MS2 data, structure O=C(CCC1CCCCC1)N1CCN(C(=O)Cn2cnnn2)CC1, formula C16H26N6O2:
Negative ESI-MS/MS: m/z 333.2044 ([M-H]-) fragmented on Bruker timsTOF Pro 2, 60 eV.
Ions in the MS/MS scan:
65.9993 -> 0.11; 137.0966 -> 0.31 [C9H13O-]; 154.1239 -> 0.31 [C9H16NO-]; 168.1398 -> 1.00 [C10H18NO-]; 180.1381 -> 0.13 [C11H18NO-]
